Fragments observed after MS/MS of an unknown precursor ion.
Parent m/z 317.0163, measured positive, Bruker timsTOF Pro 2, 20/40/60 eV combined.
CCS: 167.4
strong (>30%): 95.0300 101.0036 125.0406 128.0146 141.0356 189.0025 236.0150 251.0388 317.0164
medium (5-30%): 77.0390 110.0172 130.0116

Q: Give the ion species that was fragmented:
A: [M+H]+
Q: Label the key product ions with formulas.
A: 189.0025 C7H6FO3S+; 125.0406 C7H6FO+; 95.0300 C6H4F+
Q: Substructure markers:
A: 77.0390 = phenyl
Q: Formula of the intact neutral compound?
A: C12H10ClFN2O3S
Q: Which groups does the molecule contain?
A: methoxy, sulfonamide, benzene ring, pyridine, aryl fluoride, aryl chloride
Q: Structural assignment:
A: COc1cc(S(=O)(=O)Nc2ccc(Cl)cn2)ccc1F
